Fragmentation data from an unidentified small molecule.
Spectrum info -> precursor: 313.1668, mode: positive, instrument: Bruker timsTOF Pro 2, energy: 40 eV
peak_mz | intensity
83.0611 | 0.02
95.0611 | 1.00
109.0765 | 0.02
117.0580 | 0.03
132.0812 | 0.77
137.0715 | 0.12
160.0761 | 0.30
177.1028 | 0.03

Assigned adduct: [M+H]+. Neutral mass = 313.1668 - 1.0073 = 312.1595 Da.
Considering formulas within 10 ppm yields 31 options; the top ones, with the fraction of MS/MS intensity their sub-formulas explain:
C14H21FN4O3 -0.8 ppm, 100%
C15H25N2O3P -2.4 ppm, 100%
C17H20N4O2 +2.9 ppm, 100%
C10H17FN10O +7.8 ppm, 100%
Result: C17H20N4O2 (+2.9 ppm, RDBE 10). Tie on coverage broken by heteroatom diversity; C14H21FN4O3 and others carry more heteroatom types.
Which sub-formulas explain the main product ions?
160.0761 C10H10NO+, loss of C7H11N3O
137.0715 C7H9N2O+, loss of C10H12N2O
132.0812 C9H10N+, loss of C8H11N3O2
117.0580 C8H7N+, loss of C9H14N3O2
95.0611 C5H7N2+, loss of C12H14N2O2
Rough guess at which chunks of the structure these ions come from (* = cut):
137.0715 *C(=O)CCc1cnn(C)c1
132.0812 *C1Cc2ccccc2N(*)C1
95.0611 *Cc1cnn(C)c1
Name: 1-[3-(1-methyl-1H-pyrazol-4-yl)propanoyl]-1,2,3,4-tetrahydroquinoline-3-carboxamide; Formula: C17H20N4O2; SMILES: Cn1cc(CCC(=O)N2CC(C(N)=O)Cc3ccccc32)cn1
